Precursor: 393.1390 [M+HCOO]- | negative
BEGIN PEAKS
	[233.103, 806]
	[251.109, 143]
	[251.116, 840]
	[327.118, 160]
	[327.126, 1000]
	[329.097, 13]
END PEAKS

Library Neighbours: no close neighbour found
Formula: C14H19F3N4O3
Smiles: COCC1(C(N)=O)CCCN1C(=O)c1cnn(CCC(F)(F)F)c1
Name: 2-(methoxymethyl)-1-[1-(3,3,3-trifluoropropyl)-1H-pyrazole-4-carbonyl]pyrrolidine-2-carboxamide
Instrument: Bruker timsTOF Pro 2
Collision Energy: 20 eV
Ccs: 184.8
